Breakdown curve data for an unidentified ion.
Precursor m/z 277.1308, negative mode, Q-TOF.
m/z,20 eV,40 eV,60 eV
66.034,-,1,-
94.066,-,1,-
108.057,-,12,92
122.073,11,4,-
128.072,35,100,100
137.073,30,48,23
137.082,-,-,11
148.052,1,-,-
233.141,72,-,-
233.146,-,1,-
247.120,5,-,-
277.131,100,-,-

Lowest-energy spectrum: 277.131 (C13H17N4O3-) on top. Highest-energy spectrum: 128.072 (C6H10NO2-) on top.
Adduct	[M-H]-
Fragments	233.141 C12H17N4O-; 137.082 C6H9N4-; 128.072 C6H10NO2-; 122.073 C6H8N3-; 108.057 C5H6N3-
Formula	C13H18N4O3
Smiles	CC1(C(=O)O)CCN(C(=O)Cn2cc(C3CC3)nn2)C1
